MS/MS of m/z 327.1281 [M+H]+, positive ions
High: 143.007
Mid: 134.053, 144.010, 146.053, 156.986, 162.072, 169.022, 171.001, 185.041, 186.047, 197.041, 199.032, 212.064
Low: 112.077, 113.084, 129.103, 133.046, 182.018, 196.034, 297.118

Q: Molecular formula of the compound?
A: C16H20ClFN2O2
Q: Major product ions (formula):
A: 212.064 C11H12ClFN+; 199.032 C10H9ClFO+; 169.022 C9H7ClF+; 162.072 C10H9FN+; 156.986 C7H3ClFO+; 146.053 C10H7F+; 143.007 C7H5ClF+; 134.053 C9H7F+
Q: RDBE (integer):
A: 7
Q: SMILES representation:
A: CCN1CCC(NC2CCOC2c2ccc(Cl)c(F)c2)C1=O
Q: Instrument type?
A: Bruker timsTOF Pro 2
Q: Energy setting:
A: 40 eV
Q: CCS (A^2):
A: 178.4
